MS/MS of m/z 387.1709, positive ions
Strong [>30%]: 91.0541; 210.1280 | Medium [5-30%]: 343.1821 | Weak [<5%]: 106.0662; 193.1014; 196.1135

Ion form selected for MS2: [M+H]+. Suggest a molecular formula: C21H23FN2O4. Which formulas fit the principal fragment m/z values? 343.1821 C20H24FN2O2+, 210.1280 C15H16N+, 196.1135 C11H15FNO+, 91.0541 C7H7+. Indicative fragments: 91.0541 = benzyl/tropylium. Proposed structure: CC(NC(=O)C(Cc1ccccc1)NC(=O)OCc1ccccc1)C(=O)CF. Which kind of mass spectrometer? Orbitrap ID-X. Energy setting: NCE 15.
